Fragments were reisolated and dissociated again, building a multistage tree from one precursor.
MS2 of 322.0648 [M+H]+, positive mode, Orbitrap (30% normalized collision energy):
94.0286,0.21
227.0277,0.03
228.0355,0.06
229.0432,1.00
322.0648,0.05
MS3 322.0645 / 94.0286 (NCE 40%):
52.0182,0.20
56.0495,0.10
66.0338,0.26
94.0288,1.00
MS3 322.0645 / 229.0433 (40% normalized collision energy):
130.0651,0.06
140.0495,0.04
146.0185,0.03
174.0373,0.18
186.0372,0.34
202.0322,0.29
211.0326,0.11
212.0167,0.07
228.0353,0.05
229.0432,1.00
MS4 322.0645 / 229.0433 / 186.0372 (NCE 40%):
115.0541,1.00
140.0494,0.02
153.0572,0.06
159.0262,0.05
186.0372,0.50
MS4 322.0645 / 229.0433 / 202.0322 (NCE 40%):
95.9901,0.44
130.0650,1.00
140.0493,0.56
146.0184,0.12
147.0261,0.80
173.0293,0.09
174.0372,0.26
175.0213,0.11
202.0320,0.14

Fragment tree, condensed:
C17H12N3O2S+, minus C12H8N2OS gives C5H4NO+
C17H12N3O2S+, minus C5H3NO gives C12H9N2OS+, minus CHNO gives C11H8NS+
C17H12N3O2S+, minus C5H3NO gives C12H9N2OS+, minus CHN gives C11H8NOS+
From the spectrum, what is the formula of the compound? C17H11N3O2S
Resolved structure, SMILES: O=c1c2cc(-c3ccccc3)sc2ncn1N=Cc1ccco1
